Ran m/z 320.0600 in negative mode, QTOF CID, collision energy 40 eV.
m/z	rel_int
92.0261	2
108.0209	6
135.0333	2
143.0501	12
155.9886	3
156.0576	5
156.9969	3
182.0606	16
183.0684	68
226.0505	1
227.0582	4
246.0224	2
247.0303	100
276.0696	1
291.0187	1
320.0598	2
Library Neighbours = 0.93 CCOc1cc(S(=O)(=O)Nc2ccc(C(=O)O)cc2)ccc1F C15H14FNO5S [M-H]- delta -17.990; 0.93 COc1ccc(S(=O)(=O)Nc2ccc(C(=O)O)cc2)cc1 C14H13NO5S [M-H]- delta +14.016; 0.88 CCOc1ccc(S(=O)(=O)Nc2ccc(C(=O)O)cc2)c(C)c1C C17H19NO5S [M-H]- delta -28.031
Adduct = [M-H]-
Candidate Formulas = C15H15NO5S (+0.6 ppm), C16H17ClNO2P (-3.9 ppm), C19H15NS2 (+8.4 ppm); 70 CHNOPSFCl formulas within 10 ppm
Formula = C15H15NO5S
Fragments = 247.0303 C12H9NO3S-, 156.9969 C6H5O3S-
Smiles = CCOc1ccc(S(=O)(=O)Nc2ccc(C(=O)O)cc2)cc1
Name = 4-(4-ethoxybenzenesulfonamido)benzoic acid
